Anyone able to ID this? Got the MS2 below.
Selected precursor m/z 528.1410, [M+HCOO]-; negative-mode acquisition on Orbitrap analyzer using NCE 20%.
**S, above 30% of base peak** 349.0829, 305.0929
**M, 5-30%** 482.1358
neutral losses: CH2O2 (formic acid from the adduct) to 482.1358
formula: C27H21N3O6
smiles: O=C(Cn1c(=O)n(Cc2ccc3c(c2)OCO3)c(=O)c2oc3ccccc3c21)NCc1ccccc1
